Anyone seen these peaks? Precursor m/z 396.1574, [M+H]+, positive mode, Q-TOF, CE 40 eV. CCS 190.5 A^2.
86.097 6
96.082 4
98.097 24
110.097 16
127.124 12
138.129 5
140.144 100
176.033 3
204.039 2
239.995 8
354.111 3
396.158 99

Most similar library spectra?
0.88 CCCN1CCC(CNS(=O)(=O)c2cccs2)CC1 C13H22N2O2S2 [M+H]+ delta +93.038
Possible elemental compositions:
C20H22N5O2P (-2.5 ppm), C16H24F3N3O3S (+2.7 ppm), C17H23FN5O3P (-5.4 ppm), C17H30ClNO5S (-8.1 ppm); 119 CHNOPSFCl formulas within 10 ppm
Neutral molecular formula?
C16H24F3N3O3S
Double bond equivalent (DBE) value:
5
Compound:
N-[(1-propylpiperidin-4-yl)methyl]-6-(2,2,2-trifluoroethoxy)pyridine-3-sulfonamide
Molecular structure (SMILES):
CCCN1CCC(CNS(=O)(=O)c2ccc(OCC(F)(F)F)nc2)CC1
